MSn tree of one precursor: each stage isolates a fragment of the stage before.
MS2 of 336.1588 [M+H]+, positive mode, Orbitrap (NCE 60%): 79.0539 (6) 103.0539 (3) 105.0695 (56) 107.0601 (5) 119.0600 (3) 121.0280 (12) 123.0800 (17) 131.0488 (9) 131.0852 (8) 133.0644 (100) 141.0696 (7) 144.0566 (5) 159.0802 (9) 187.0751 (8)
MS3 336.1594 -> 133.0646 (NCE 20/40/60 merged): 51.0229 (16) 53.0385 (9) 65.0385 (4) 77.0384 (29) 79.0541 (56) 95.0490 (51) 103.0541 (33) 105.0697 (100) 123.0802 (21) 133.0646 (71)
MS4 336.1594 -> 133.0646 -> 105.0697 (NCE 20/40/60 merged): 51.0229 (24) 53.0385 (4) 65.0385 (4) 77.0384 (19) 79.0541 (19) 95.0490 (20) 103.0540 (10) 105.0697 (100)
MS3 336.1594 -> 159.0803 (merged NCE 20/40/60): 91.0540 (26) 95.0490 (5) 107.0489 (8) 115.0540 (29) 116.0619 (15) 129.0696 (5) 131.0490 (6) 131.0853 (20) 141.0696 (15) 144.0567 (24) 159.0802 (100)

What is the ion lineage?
C21H22NO3+ -(C12H13NO2)-> C9H9O+ -(CO)-> C8H9+
C21H22NO3+ -(C10H11NO2)-> C11H11O+
Formula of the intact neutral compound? C21H21NO3
What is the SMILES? Cc1ccc(C)c(C(=O)N2CCC3(CC(=O)c4ccccc4O3)C2)c1
